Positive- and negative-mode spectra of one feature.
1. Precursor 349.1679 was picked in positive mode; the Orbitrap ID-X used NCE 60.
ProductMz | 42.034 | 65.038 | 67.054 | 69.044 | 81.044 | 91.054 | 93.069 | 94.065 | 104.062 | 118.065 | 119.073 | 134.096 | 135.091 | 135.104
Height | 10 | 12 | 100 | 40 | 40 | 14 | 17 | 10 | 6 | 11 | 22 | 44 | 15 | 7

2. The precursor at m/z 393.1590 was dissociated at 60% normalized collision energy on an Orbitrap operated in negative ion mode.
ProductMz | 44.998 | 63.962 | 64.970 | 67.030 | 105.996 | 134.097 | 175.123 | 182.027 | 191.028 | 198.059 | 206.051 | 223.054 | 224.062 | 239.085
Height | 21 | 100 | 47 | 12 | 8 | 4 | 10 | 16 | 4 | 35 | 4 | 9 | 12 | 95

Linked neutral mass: 348.1606 from 349.1679 as [M+H]+; 348.1608 from 393.1590 as [M+HCOO]-
- Assigned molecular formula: C17H24N4O2S
- Assign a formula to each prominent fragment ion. from the [M+H]+ precursor, 134.096 C9H12N+; 119.073 C8H9N+; 81.044 C4H5N2+; 69.044 C3H5N2+; 67.054 C5H7+
- Structure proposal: Cc1ccc(S(=O)(=O)NC2CC(Cn3cccn3)C2)cc1N(C)C
